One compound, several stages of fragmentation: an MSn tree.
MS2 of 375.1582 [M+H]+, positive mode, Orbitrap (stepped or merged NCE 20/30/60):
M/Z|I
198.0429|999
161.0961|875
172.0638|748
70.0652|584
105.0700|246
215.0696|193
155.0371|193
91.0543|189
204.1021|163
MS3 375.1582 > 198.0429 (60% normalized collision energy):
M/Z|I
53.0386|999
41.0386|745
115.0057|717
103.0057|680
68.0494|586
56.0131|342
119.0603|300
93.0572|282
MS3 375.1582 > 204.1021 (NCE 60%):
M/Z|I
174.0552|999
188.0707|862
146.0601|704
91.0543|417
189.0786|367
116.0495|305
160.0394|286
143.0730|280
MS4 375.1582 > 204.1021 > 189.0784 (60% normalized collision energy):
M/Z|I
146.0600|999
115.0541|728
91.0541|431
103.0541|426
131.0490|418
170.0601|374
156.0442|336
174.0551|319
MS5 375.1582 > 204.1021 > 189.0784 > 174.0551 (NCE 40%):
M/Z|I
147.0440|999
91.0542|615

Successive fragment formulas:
C19H24ClN4O2+ -(C11H15NO)-> C8H9ClN3O+
C19H24ClN4O2+ -(C7H10ClN3)-> C12H14NO2+ -(CH3)-> C11H11NO2+ -(CH3)-> C10H8NO2+
- Based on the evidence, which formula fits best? C19H23ClN4O2
- Annotated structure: COc1ccccc1C1(CNC(=O)N2CCC(n3cc(Cl)cn3)C2)CC1
